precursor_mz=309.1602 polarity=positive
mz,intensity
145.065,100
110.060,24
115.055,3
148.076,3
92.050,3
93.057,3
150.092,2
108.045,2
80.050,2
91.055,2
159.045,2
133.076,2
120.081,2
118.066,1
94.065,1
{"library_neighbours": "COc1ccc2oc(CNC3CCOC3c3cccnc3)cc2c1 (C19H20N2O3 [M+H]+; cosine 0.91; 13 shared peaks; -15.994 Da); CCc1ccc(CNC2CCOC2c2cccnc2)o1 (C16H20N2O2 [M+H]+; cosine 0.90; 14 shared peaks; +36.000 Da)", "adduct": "[M+H]+", "neutral_mass": "308.1525", "formula": "C19H20N2O2", "rdbe": "11", "groups": "secondary amine; benzene ring; pyridine; furan", "smiles": "Cc1ccc2oc(CNC3CCOC3c3cccnc3)cc2c1", "instrument": "Bruker timsTOF Pro 2", "collision_energy": "40 eV", "ccs": "165.2"}
